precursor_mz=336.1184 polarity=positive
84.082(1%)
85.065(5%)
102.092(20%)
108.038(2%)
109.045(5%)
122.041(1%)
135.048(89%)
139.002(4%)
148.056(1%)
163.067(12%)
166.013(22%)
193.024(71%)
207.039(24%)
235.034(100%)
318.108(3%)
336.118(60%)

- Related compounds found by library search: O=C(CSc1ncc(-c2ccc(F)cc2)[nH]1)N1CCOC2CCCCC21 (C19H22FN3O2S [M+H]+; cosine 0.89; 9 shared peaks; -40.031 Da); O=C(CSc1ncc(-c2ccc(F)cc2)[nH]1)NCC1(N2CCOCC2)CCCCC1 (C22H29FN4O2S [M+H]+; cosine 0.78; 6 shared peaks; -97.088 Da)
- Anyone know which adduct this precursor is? [M+H]+
- State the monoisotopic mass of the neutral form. 335.1104
- Possible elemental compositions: C16H18FN3O2S (+2.2 ppm), C8H23ClFN7S2 (-5.3 ppm), C18H16F3NO2 (-6.5 ppm); 69 CHNOPSFCl formulas within 10 ppm
- What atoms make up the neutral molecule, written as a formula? C16H18FN3O2S
- Neutral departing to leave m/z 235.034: C5H11NO
- Which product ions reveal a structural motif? 109.045 = fluorobenzyl
- Annotated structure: O=C(CSc1ncc(-c2ccc(F)cc2)[nH]1)NCC1CCCO1
- Molecule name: 2-{[5-(4-fluorophenyl)-1H-imidazol-2-yl]sulfanyl}-N-[(oxolan-2-yl)methyl]acetamide
- Instrument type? Bruker timsTOF Pro 2
- Collision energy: stepped 20/40/60 eV
- CCS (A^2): 185.8
